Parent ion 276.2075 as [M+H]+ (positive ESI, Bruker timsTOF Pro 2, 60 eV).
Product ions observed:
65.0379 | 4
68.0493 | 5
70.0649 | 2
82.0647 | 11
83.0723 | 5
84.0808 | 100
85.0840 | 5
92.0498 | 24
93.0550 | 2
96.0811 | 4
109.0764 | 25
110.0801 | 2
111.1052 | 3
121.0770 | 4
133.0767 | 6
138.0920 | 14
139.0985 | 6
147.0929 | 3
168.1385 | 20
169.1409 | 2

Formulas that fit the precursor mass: C16H25N3O (+1.7 ppm), C14H30NO2P (-4.3 ppm), C9H22FN9 (+7.3 ppm); 5 CHNOPSFCl formulas within 10 ppm
Q: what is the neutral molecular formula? C16H25N3O
In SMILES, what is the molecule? CCC(C)C(=O)N1CCCC1CNc1cccc(C)n1
